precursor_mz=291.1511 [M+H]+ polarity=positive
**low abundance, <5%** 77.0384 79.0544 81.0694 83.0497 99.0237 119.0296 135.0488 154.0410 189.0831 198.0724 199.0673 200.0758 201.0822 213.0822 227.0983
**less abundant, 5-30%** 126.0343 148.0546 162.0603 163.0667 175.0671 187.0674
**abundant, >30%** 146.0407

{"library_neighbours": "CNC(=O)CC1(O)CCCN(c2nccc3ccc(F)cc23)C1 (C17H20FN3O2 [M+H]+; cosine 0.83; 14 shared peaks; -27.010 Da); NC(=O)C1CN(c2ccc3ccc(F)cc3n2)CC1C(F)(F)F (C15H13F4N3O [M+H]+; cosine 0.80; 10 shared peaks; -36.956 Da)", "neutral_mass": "290.1431", "formula": "C16H19FN2O2", "precursor_ion": "C16H20FN2O2+", "diagnostic_ions": "77.0384 = phenyl", "smiles": "C1COCCC1C(O)CNc1ccc2ccc(F)cc2n1", "instrument": "Bruker timsTOF Pro 2", "collision_energy": "60 eV", "ccs": "168.1"}
